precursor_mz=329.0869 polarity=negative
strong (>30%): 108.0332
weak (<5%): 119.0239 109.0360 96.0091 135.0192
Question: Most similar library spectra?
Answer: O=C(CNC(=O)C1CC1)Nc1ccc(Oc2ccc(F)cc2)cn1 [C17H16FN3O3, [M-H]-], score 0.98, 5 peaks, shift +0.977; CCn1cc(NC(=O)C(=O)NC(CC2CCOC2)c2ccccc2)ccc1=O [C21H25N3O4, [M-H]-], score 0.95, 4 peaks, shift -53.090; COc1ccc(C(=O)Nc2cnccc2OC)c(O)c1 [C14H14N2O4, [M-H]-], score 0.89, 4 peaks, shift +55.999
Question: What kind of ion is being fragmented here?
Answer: [M-H]-
Question: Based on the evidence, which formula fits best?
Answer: C13H13F3N4O3
Question: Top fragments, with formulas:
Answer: 119.0239 C6H3N2O-, 108.0332 C5H4N2O-
Question: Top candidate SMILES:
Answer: Cc1cc(CNC(=O)Nc2ccc(OCC(F)(F)F)nc2)on1
Question: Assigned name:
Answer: 3-[(3-methyl-1,2-oxazol-5-yl)methyl]-1-[6-(2,2,2-trifluoroethoxy)pyridin-3-yl]urea
Question: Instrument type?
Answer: Bruker timsTOF Pro 2
Question: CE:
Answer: 60 eV
Question: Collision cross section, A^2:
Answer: 188.8
